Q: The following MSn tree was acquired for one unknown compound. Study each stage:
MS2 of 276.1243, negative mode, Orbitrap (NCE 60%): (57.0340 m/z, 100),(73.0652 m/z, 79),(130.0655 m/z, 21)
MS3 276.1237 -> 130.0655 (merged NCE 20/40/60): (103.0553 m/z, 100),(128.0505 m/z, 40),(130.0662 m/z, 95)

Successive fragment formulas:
C15H18NO4- -(C6H10O4)-> C9H8N-
What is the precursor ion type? [M-H]-
So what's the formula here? C15H19NO4
Structure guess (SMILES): CC(C)(C)OC(=O)N1CCc2ccccc2C1C(=O)O
